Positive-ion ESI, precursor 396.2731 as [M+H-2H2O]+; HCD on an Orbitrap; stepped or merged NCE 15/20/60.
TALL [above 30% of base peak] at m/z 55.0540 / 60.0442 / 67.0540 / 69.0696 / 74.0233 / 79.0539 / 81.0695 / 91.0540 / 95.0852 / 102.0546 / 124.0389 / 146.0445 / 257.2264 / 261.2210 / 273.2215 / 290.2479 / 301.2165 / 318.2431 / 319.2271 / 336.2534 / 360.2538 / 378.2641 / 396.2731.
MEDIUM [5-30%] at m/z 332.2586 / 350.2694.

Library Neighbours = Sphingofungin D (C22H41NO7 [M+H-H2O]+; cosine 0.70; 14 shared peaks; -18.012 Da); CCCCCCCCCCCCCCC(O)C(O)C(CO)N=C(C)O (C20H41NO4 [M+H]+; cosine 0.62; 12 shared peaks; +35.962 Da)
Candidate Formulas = C21H36F3N5O (-0.6 ppm), C22H41NO7 (-3.1 ppm), C17H38N9O2P (-3.8 ppm); 17 CHNOPSFCl formulas within 5 ppm
Formula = C22H41NO7
Fragments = 378.2641 C22H36NO4+; 336.2534 C20H34NO3+; 60.0442 C2H6NO+
Class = Fatty Acyls / Fatty acids and conjugates
Name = Fumifungin
Smiles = CCCCCCC(O)CCCCCCC=CC(O)C(OC(C)=O)C(O)C(N)C(=O)O
Reported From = Aspergillus fumigatus
